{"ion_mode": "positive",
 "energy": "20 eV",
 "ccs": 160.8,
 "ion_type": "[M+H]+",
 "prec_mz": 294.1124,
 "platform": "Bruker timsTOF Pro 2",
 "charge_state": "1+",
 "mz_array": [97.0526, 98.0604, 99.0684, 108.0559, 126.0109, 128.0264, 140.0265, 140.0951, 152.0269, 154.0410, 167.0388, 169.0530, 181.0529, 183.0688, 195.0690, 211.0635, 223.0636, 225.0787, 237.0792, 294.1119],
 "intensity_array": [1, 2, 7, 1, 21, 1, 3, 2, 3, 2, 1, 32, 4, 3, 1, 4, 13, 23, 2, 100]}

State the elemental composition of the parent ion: C13H17ClN5O+. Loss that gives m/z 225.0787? C2H3N3. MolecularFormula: C13H16ClN5O. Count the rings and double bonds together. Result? 8. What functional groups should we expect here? tertiary amine; pyridine; morpholine; aryl chloride. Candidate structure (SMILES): C(c1ccc(Cl)cn1)N1CCOC(Cn2ccnn2)C1.
